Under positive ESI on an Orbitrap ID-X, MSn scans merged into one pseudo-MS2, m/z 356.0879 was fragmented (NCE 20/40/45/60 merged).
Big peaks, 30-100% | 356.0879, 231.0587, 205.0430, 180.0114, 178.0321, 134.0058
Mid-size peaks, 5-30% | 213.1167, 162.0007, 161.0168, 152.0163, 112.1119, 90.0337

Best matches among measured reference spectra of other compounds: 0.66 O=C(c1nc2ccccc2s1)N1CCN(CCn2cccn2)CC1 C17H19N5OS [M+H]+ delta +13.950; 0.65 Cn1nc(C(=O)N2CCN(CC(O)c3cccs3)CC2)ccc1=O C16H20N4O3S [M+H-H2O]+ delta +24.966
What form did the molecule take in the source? [M+H-H2O]+
Neutral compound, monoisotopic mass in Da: 373.0919
Elemental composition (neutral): C18H19N3O2S2
What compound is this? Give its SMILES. c1cccc2nc(C(=O)N3CCN(CC(O)c4cccs4)CC3)sc12
